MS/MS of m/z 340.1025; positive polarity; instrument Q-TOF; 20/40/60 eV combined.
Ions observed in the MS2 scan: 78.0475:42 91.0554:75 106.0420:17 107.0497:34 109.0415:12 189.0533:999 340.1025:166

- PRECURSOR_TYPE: [M+H]+
- Possible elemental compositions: C14H12F3N5O2 (+2.7 ppm), C10H19FN5O3PS (+6.5 ppm), C7H17F4N7S2 (+8.6 ppm), C14H18N3O5P (-9.4 ppm); 74 CHNOPSFCl formulas within 10 ppm
- Provide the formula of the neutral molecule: C14H12F3N5O2
- Assigned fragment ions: 189.0533 C9H8F3O+
- Identify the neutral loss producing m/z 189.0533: C5H5N5O
- Groups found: benzene ring, pyrazole, trifluoromethyl
- Translate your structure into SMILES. Cn1ncc2c(=O)n(Cc3cccc(OCC(F)(F)F)c3)nnc21
- Known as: 7-methyl-3-{[3-(2,2,2-trifluoroethoxy)phenyl]methyl}-3H,4H,7H-pyrazolo[3,4-d][1,2,3]triazin-4-one
